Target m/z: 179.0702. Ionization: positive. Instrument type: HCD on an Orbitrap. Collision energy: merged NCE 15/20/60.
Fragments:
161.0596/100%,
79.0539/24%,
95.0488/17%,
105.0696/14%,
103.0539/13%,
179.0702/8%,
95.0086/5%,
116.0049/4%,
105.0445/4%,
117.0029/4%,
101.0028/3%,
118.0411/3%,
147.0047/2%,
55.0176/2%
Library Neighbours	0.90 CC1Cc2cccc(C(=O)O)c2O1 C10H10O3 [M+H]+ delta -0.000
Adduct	[M+H]+
Candidate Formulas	C10H10O3 (-0.4 ppm), C8H12F2S (+0.8 ppm), C5H11ClN4O (+4.4 ppm)
Formula	C10H10O3
Fragments	161.0596 C10H9O2+, 105.0696 C8H9+, 103.0539 C8H7+, 101.0028 C7HO+, 79.0539 C6H7+
Smiles	Cc1cc2c(c(C(=O)O)c1)OCC2
